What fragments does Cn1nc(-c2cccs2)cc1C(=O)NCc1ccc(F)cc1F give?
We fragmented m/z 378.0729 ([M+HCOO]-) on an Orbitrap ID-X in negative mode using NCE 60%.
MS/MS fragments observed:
107.9907 100
54.0343 85
44.9977 20
120.0249 17 C7H3FN-
163.0327 11
113.0202 6 C6H3F2-
56.9799 6
255.0387 6
138.0354 6
82.9955 5
297.0369 5
41.9980 4 CNO-
